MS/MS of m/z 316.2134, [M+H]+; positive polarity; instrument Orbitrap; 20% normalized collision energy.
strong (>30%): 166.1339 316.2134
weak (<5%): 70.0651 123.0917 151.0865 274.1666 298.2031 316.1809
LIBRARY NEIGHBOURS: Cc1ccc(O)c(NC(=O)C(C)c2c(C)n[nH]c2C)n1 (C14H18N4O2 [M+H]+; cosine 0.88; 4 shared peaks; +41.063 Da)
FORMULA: C17H25N5O
NEUTRAL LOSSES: H2O (water) to 298.2031, C3H6 (propene) to 274.1666
SMILES: CC(C)n1ccc(CC(=O)N2CCCC(c3ccnn3C)C2)n1
